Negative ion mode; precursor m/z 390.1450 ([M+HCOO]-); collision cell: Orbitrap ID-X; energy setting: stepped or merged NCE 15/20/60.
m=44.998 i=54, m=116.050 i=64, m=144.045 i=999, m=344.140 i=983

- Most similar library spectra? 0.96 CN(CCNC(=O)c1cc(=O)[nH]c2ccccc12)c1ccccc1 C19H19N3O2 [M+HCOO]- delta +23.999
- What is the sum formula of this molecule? C21H19N3O2
- Assign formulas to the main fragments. 344.140 C21H18N3O2-, 144.045 C9H6NO-, 116.050 C8H6N-
- What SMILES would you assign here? Cn1cc(CCNC(=O)c2cc(=O)[nH]c3ccccc23)c2ccccc21
